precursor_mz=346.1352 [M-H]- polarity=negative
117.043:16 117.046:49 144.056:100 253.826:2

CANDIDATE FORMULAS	C16H21N5O2S (+2.5 ppm), C15H26ClN3O2S (-2.7 ppm), C18H22ClN3O2 (+7.0 ppm), C12H25Cl2F2N5 (-8.7 ppm), C21H21N3S (-9.1 ppm); 65 CHNOPSFCl formulas within 10 ppm
FORMULA	C16H21N5O2S
SMILES	CC(Sc1nncn1-c1ccccc1)C(=O)NC(=O)NC(C)(C)C
INSTRUMENT	Bruker timsTOF Pro 2
COLLISION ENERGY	60 eV
CCS	188.0
